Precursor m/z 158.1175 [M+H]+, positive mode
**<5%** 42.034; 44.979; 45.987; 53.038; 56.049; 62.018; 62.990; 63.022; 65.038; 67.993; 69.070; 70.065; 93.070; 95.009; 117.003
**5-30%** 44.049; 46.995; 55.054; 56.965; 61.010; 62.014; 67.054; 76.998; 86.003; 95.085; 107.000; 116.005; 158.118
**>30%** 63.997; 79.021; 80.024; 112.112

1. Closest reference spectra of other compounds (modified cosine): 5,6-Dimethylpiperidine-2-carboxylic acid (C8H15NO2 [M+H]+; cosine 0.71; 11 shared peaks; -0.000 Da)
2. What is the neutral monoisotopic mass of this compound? 157.1103
3. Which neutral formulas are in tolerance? C8H15NO2 (-0.4 ppm)
4. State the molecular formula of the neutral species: C8H15NO2
5. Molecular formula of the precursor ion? C8H16NO2+
6. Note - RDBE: 2
7. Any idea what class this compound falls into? Carboxylic acids and derivatives
8. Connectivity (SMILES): CC1CCCCC1(N)C(=O)O
9. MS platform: Orbitrap ID-X, MSn scans merged into one pseudo-MS2
10. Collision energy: merged NCE 15/20/30/40/60
